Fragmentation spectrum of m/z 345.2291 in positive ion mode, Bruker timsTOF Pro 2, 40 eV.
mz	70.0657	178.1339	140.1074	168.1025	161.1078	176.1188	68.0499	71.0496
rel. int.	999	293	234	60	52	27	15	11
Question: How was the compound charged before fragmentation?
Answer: [M+H]+
Question: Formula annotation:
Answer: C19H28N4O2
Question: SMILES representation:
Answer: CCCC(=O)N1CCCC1C(=O)N1CCC(c2nccc(C)n2)CC1
